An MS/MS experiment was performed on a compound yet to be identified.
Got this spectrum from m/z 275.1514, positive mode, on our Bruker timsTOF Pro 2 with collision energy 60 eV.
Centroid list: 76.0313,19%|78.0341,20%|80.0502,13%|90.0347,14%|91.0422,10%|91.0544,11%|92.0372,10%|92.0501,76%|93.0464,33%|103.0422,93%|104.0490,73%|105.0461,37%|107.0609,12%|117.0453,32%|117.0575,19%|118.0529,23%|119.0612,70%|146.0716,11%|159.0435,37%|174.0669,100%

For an [M+H]+ ion, the uncharged species has mass 275.1514 - 1.0073 = 274.1441 Da.
Q: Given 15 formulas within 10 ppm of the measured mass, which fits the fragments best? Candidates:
C11H19FN4O3 0.0 ppm, 50%
C12H23N2O3P -1.8 ppm, 64%
C14H18N4O2 +4.2 ppm, 100%
C9H19ClN8 +7.3 ppm, 48%
C9H16F2N8 -9.0 ppm, 75%
Taking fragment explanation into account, C14H18N4O2 ranks highest (+4.2 ppm; RDBE 8).
Breaking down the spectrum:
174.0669 C9H8N3O+, loss of C5H11NO
117.0453 C7H5N2+, loss of C7H14N2O2
93.0464 C5H5N2+, loss of C9H14N2O2
92.0501 C6H6N+, loss of C8H13N3O2
78.0341 C5H4N+, loss of C9H15N3O2
Product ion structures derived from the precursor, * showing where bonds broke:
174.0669 *C(=O)c1cnn(C)c1-n1cccc1
All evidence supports C14H18N4O2 with the connectivity Cn1ncc(C(=O)NCC2CCOC2)c1-n1cccc1.
